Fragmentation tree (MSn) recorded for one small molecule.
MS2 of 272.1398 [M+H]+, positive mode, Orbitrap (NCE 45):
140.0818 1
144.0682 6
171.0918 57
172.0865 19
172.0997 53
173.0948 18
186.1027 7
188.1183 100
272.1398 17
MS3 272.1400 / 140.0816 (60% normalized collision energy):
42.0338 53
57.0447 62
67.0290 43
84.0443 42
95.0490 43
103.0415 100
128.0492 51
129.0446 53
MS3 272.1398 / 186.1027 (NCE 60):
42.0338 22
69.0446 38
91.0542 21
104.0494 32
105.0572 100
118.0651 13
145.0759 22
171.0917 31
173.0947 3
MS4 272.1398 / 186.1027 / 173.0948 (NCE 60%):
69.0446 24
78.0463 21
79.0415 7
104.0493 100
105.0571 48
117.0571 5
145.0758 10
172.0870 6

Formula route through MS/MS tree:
C15H18N3O2+, minus C4H6O2 gives C11H12N3+, minus CH gives C10H11N3+
{"formula": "C15H17N3O2", "smiles": "CC(NC(=O)C1(O)CC1)c1ccc(-n2ccnc2)cc1"}
